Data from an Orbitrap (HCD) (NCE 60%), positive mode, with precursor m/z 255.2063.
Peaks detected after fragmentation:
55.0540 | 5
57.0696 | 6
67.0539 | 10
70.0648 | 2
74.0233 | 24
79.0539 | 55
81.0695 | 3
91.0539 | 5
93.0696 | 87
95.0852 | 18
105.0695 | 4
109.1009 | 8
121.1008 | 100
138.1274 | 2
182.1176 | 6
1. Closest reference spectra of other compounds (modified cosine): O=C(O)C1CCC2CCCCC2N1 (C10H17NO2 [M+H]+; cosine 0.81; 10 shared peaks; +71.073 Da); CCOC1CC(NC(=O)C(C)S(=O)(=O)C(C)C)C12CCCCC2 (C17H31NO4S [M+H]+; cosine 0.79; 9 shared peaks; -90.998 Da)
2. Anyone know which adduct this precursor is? [M+H]+
3. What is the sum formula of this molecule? C14H26N2O2
4. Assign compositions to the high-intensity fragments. 121.1008 C9H13+; 93.0696 C7H9+; 79.0539 C6H7+
5. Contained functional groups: primary amine, carbamate
6. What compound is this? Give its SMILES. CC(C)(C)OC(=O)NCC12CCC(N)(CC1)CC2
